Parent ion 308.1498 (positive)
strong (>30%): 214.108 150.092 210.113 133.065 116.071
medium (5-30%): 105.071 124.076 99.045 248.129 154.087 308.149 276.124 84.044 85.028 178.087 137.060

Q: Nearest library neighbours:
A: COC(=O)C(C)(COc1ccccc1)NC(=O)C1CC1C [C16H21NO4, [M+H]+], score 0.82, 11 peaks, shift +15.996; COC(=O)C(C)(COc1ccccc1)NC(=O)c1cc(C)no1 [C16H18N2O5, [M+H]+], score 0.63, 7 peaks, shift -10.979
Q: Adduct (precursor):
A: [M+H]+
Q: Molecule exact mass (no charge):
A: 307.1420
Q: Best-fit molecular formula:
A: C16H21NO5
Q: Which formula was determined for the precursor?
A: C16H22NO5+
Q: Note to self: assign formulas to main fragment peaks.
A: 214.108 C10H16NO4+; 210.113 C11H16NO3+; 150.092 C9H12NO+
Q: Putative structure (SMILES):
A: COC(=O)C(C)(COc1ccccc1)NC(=O)C1CCOC1
Q: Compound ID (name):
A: methyl 2-methyl-2-[(oxolan-3-yl)formamido]-3-phenoxypropanoate
Q: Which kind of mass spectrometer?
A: Bruker timsTOF Pro 2
Q: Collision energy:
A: stepped 20/40/60 eV
Q: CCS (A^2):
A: 169.0
